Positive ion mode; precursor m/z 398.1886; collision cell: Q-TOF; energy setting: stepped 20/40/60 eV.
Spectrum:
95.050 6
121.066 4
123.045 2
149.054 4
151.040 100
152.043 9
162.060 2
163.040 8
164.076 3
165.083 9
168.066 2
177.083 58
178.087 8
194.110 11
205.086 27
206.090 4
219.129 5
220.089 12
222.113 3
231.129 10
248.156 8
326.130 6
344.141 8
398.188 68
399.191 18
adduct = [M+H]+
candidate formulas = C19H31ClF3NS (-1.2 ppm), C22H24FN3O3 (+2.9 ppm), C20H23F4N3O (+9.1 ppm); 82 CHNOPSFCl formulas within 10 ppm
formula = C22H24FN3O3
fragments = 344.141 C18H19FN3O3+; 220.089 C11H11FN3O+; 205.086 C12H13O3+; 194.110 C10H13FN3+; 177.083 C10H10FN2+; 165.083 C9H10FN2+; 163.040 C9H7O3+; 151.040 C8H7O3+
smiles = COc1ccc(C(=O)NCCc2nc3ccc(F)cc3n2C)c(OCC2CC2)c1
